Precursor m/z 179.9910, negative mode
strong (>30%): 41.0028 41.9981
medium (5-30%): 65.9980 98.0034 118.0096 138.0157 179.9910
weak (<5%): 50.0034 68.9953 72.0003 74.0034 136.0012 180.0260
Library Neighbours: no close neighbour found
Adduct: [M-H]-
Neutral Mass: 180.9987
Formula: C5H2F3NO3
Precursor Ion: C5HF3NO3-
Fragments: 65.9980 C3NO-
Smiles: o1nc(C(F)(F)F)cc1C(=O)O
Instrument: Orbitrap ID-X, MSn scans merged into one pseudo-MS2
Collision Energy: merged NCE 15/20/40/60
